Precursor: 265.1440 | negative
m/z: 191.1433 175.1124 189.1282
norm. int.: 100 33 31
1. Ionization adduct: [M-H]-
2. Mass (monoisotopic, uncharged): 266.1518
3. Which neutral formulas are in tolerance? C13H24F2OS (-1.2 ppm), C9H23N4O3P (+1.9 ppm), C15H22O4 (-2.0 ppm), C16H23FS (+3.1 ppm), C8H19FN6O3 (+3.8 ppm); 7 CHNOPSFCl formulas within 5 ppm
4. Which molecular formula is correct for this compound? C15H22O4
5. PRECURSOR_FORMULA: C15H21O4-
6. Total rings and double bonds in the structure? 5
7. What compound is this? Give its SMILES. CC1C(=O)CC2C3CCC(C(=O)O)C12CC3(C)CO
8. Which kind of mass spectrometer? Orbitrap ID-X
9. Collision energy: NCE 60%
